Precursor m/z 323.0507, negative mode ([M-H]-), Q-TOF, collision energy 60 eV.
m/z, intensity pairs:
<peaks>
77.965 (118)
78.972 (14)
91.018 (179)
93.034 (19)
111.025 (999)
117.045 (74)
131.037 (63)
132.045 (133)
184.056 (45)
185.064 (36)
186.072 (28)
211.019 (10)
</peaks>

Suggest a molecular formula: C14H13FN2O4S
Does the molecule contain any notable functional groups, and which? amide, sulfonamide, benzene ring, aryl fluoride
Structure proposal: NS(=O)(=O)c1ccc(NC(=O)COc2ccc(F)cc2)cc1
